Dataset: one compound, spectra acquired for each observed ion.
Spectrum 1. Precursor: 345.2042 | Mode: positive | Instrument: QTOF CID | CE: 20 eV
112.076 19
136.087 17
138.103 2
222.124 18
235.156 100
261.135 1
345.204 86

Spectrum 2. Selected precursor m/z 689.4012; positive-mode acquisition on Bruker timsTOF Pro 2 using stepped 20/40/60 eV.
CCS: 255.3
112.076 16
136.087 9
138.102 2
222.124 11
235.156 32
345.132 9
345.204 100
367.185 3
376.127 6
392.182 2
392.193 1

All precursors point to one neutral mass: 344.1969 from 345.2042 as [M+H]+, 344.1970 from 689.4012 as [2M+H]+.
Q: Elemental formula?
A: C17H24N6O2
Q: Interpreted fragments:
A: from the [M+H]+ precursor, 235.156 C12H19N4O+; 222.124 C11H16N3O2+; 136.087 C7H10N3+; 112.076 C6H10NO+
Q: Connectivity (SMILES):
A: CC1OCCN(Cc2nnc(C3CC3)n2C)C1c1nc(C2CC2)no1
